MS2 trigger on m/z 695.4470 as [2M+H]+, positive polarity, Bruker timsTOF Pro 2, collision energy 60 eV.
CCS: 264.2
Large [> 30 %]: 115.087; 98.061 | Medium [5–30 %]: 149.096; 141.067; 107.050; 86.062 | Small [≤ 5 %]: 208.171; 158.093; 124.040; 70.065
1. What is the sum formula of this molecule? C19H29N3O3
2. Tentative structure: CC(CCc1ccc(OC(C)C)cc1)NC(=O)N1CCC(C(N)=O)C1
3. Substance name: N1-{4-[4-(propan-2-yloxy)phenyl]butan-2-yl}pyrrolidine-1,3-dicarboxamide
